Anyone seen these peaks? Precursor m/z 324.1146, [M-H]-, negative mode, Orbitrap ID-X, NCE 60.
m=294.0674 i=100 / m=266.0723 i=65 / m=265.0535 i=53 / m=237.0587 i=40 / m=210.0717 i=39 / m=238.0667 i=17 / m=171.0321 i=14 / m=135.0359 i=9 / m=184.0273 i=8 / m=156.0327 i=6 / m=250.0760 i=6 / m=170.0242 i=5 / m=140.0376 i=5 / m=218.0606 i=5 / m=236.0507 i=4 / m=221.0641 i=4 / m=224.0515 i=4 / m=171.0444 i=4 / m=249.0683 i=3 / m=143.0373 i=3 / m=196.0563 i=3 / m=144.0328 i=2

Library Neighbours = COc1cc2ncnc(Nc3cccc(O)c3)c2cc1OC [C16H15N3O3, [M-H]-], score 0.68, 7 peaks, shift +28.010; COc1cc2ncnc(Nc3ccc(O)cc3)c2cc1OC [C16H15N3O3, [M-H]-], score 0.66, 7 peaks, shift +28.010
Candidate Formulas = C21H15N3O (+1.1 ppm), C18H16FN3O2 (-2.4 ppm), C20H20ClNO (-4.5 ppm); 24 CHNOPSFCl formulas within 5 ppm
Formula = C18H16FN3O2
Class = Phenol ethers / Anisoles
Smiles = COc1cc2c(cc1OC)-c1[nH]nc(Nc3cccc(F)c3)c1C2
